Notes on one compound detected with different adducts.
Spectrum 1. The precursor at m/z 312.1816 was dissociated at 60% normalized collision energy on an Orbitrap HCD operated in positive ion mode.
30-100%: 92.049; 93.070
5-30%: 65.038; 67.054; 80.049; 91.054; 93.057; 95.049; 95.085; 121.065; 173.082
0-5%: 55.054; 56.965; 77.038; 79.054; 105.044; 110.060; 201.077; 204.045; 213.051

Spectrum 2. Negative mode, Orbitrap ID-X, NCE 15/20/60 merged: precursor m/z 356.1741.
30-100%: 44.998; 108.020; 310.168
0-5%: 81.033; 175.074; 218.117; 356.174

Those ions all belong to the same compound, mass 311.1743 from 312.1816 as [M+H]+; 311.1759 from 356.1741 as [M+HCOO]-.
Formula	C17H21N5O
Fragments	from the [M+H]+ precursor, 95.049 C6H7O+; 93.070 C7H9+; 92.049 C6H6N+; 91.054 C7H7+; 67.054 C5H7+
Smiles	C1(C(=O)Nc2cnn(Cc3cccnc3)c2)CC2CC(N)C2C1
Name	rac-(1R,5R,6S)-6-amino-N-{1-[(pyridin-3-yl)methyl]-1H-pyrazol-4-yl}bicyclo[3.2.0]heptane-3-carboxamide
